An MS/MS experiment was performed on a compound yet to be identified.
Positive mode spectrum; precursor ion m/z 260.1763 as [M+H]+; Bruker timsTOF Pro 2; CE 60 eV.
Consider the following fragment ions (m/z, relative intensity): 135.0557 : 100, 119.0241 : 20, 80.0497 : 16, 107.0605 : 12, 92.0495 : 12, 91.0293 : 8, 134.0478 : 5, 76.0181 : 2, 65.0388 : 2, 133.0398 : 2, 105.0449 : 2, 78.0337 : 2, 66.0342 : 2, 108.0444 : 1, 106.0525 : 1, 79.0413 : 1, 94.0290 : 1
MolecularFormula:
C15H21N3O
Structure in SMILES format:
Cc1ccc(NC(=O)N2CC(C3CCCC3)C2)cn1
Compound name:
3-cyclopentyl-N-(6-methylpyridin-3-yl)azetidine-1-carboxamide
